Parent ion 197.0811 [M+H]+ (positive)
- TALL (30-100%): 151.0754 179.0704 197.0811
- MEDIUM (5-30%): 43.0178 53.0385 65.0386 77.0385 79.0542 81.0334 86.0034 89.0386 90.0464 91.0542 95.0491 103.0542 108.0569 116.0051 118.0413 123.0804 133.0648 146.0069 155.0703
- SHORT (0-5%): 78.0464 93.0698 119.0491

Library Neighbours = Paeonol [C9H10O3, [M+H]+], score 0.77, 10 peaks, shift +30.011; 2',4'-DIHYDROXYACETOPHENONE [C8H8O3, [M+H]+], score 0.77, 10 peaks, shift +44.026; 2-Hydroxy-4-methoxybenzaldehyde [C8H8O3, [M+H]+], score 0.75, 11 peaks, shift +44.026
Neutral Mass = 196.0736
Formula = C10H12O4
Fragments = 179.0704 C10H11O3+; 155.0703 C8H11O3+; 151.0754 C9H11O2+; 123.0804 C8H11O+; 95.0491 C6H7O+; 91.0542 C7H7+; 90.0464 C7H6+; 43.0178 C2H3O+
Class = Carbonyl compounds
Np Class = Polyketides > Phloroglucinols
Groups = ketone; phenol; methoxy; benzene ring
Smiles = COc1cc(O)c(C(C)=O)c(OC)c1
Name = Xanthoxylin
Instrument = Orbitrap ID-X, MSn scans merged into one pseudo-MS2
Collision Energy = merged NCE 20/30/40/60
